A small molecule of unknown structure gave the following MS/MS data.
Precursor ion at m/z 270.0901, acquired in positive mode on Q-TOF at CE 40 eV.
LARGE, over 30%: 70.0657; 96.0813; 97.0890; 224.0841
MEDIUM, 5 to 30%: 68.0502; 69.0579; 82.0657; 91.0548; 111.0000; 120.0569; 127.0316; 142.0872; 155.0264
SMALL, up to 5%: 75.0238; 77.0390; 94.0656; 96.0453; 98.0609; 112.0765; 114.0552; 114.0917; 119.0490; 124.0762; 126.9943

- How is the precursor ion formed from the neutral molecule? [M+H]+
- Annotated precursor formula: C13H17ClNO3+
- Annotated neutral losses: CH2O2 (formic acid (or H2O + CO)) to 224.0841
- Key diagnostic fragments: 70.0657 = pyrrolinium (proline/pyrrolidine immonium)
- Write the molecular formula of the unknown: C13H16ClNO3
- From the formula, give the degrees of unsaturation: 6
- List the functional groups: carboxylic acid; tertiary amine; benzene ring; pyrrolidine; aryl chloride
- Assigned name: (2R)-1-[2-(4-chlorophenoxy)ethyl]pyrrolidine-2-carboxylic acid
- In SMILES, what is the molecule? O=C(O)C1CCCN1CCOc1ccc(Cl)cc1
